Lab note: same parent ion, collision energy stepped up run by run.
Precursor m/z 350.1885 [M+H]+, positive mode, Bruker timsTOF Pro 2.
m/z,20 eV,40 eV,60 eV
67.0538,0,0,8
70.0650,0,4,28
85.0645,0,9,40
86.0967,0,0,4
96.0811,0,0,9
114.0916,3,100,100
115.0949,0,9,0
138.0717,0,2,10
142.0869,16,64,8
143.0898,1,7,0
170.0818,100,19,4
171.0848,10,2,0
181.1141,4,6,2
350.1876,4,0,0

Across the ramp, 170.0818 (C8H12NO3+) is the base peak at the low end and 114.0916 (C6H12NO+) at the high end.
Determine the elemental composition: C18H24FN3O3. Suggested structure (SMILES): c1ccc(F)c(N2CCN(C(=O)CN3CCCCC(O)C3=O)CC2)c1. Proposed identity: 1-{2-[4-(2-fluorophenyl)piperazin-1-yl]-2-oxoethyl}-3-hydroxyazepan-2-one.
